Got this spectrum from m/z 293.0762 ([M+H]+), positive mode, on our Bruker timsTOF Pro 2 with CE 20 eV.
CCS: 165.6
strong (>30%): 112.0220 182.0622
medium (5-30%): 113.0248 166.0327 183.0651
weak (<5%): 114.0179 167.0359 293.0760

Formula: C14H13FN2O2S
Fragments: 182.0622 C9H9FNO2+; 112.0220 C5H6NS+
Groups: amide, phenol, thioether, benzene ring, pyridine, aryl fluoride
Smiles: c1cccnc1SCCC(=O)Nc1cc(F)ccc1O
